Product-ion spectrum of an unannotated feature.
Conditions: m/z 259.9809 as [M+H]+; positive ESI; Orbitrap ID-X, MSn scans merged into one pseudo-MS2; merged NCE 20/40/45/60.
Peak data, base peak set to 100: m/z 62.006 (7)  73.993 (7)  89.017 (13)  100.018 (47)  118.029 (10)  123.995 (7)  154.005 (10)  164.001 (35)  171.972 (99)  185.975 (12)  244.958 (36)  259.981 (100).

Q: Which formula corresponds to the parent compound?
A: C9H7Cl2N3S
Q: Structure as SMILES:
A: CSc1n[nH]c(-c2ccc(Cl)cc2Cl)n1
